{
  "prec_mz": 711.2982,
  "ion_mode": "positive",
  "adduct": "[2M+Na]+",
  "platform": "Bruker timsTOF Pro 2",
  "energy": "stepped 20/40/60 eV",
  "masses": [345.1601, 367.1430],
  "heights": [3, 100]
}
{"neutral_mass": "344.1536", "formula": "C19H21FN2O3", "precursor_ion": "C38H42F2N4NaO6+", "fragments": "367.1430 C19H21FN2NaO3+"}
